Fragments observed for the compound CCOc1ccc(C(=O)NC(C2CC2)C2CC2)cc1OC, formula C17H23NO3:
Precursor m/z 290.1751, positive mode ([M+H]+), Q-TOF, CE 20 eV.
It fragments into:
290.1760, 248 C17H24NO3+
179.0709, 999 C10H11O3+
151.0398, 177 C8H7O3+
95.0858, 904 C7H11+
93.0701, 64 C7H9+
CCS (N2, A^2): 174.6
